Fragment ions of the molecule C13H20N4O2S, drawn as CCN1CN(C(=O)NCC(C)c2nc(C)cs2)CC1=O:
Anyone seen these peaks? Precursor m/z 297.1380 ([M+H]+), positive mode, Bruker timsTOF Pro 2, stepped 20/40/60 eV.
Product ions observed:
[185.0561, 0.06];[183.0594, 1.00];[142.0498, 0.03];[140.0534, 0.60];[127.0453, 0.13];
[126.0376, 0.11];[112.0219, 0.08];[73.0108, 0.04]
Collision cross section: 172.2
